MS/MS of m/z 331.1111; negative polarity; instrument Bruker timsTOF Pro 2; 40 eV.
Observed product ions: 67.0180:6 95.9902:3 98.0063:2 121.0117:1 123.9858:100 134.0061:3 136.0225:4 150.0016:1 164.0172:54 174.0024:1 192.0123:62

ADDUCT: [M-H]-
FORMULA: C17H20N2O3S
SMILES: CC1CCC(NC(=O)c2sccc2NC(=O)c2ccoc2)CC1
